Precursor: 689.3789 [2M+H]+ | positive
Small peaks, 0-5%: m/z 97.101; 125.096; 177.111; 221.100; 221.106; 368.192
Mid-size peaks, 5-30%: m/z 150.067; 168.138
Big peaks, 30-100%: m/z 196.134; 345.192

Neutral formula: C18H24N4O3. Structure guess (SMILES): [nH]1c(=O)[nH]c2cc(NC(=O)C(C)NC(=O)CC3CCCCC3)ccc12. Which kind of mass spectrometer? Bruker timsTOF Pro 2. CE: 20/40/60 eV combined. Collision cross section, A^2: 263.5.
